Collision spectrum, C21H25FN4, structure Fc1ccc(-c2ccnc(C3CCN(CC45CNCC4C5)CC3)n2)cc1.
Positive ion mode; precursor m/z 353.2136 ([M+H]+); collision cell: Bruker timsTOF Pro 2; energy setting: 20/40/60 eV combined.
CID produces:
79.0545 4
80.0505 4
81.0574 5
94.0655 12
96.0811 23
212.0756 6
213.0820 6
225.0835 4
226.0896 4
227.0980 11
241.1141 24
256.1249 9
258.1408 36
270.1405 12
353.2143 100
